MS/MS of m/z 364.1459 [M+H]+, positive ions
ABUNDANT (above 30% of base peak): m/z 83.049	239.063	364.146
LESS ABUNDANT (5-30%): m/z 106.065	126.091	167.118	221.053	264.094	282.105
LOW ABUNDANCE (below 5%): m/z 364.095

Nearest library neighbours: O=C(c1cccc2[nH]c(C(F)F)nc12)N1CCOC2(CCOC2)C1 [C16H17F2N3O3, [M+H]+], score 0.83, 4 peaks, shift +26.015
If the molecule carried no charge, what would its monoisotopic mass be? 363.1394
Formulas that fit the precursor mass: C15H26ClN3O3S (+0.8 ppm), C23H22ClNO (-1.0 ppm), C18H19F2N3O3 (-2.3 ppm), C9H21F3N7O3P (-2.6 ppm); 43 CHNOPSFCl formulas within 5 ppm
State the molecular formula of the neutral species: C18H19F2N3O3
Inferred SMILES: Cc1cn(-c2c(F)cccc2F)nc1C(=O)N1CCOCC12CCOC2
Instrument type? Orbitrap ID-X
CE: 20% (normalized)
